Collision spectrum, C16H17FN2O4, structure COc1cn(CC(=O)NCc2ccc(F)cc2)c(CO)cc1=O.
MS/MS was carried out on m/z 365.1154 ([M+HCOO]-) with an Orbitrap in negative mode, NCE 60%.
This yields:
78.034:10[C5H4N-] 81.021:3 94.029:9[C5H4NO-] 96.045:46[C5H6NO-] 106.029:38[C6H4NO-] 108.045:12[C6H6NO-] 109.016:25[C5H3NO2-] 122.024:48[C6H4NO2-] 123.032:41[C6H5NO2-] 124.040:46[C6H6NO2-] 137.011:7[C6H3NO3-] 138.055:100[C7H8NO2-] 139.027:21[C6H5NO3-] 152.035:3[C7H6NO3-] 154.050:15[C7H8NO3-] 182.045:3[C8H8NO4-]
